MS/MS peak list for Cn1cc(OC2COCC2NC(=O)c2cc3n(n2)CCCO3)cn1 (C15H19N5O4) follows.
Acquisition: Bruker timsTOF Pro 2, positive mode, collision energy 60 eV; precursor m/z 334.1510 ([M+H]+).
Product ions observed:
68.014 [0.02]
93.045 [0.06]
95.024 [0.12]
123.020 [0.02]
123.056 [0.04]
150.066 [0.05]
151.051 [1.00]
